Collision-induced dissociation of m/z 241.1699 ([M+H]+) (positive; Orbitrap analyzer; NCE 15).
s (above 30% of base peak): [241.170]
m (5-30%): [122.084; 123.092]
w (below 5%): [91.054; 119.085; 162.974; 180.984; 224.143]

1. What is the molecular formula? C16H20N2
2. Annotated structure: Nc1cc(C)ccc1NCCCc1ccccc1
3. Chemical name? JSH-23
